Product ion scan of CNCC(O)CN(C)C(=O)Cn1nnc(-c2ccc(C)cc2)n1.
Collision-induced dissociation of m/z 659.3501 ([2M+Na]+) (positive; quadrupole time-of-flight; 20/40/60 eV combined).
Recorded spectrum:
- over 30%: 313.163,341.170
- 5 to 30%: 129.101,165.100,185.069
- up to 5%: 123.089
Ion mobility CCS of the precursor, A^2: 248.5
